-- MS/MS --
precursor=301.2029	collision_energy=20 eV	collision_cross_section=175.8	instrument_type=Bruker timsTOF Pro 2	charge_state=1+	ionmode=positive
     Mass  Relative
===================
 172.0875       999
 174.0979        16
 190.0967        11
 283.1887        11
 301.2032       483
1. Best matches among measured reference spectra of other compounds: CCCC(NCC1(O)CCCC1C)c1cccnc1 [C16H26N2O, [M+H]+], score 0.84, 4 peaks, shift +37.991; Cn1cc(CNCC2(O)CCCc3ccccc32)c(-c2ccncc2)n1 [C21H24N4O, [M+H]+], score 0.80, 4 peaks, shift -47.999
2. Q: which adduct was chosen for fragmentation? [M+H]+
3. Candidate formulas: C17H24N4O (+2.0 ppm), C17H32S2 (+3.6 ppm), C11H26F2N4O3 (-5.6 ppm), C10H21FN10 (+7.2 ppm); 11 CHNOPSFCl formulas within 10 ppm
4. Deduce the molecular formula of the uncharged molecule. C17H24N4O
5. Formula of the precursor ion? C17H25N4O+
6. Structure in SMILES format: Cn1cc(CNCC2(O)CCCCC2)c(-c2ccncc2)n1
